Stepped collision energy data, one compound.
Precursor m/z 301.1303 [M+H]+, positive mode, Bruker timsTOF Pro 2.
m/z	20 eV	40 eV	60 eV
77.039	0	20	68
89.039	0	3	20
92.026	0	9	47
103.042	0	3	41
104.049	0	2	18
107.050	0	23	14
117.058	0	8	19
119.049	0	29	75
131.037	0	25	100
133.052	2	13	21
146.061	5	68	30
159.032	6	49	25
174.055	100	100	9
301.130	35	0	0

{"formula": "C15H16N4O3", "smiles": "COc1cccc(-n2cc(C(=O)N3C4COCC3C4)nn2)c1"}
